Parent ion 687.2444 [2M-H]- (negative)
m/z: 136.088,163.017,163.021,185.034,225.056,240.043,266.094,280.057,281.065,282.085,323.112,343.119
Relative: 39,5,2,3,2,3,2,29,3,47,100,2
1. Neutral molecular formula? C15H16F4N4O
2. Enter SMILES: Cc1nnc(C(NC(=O)c2cccc(C(F)(F)F)c2F)C(C)C)[nH]1
3. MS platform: Bruker timsTOF Pro 2
4. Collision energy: 60 eV
5. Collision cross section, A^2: 241.1
